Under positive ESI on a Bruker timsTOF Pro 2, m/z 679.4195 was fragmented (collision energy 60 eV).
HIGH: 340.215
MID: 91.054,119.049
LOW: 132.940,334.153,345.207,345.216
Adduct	[2M+H]+
Formula	C19H25N5O
Groups	amide, benzene ring, pyrimidine
Smiles	Cc1cccc(C(=O)N2CCCN(c3ccnc(N(C)C)n3)CC2)c1
Name	N,N-dimethyl-4-[4-(3-methylbenzoyl)-1,4-diazepan-1-yl]pyrimidin-2-amine
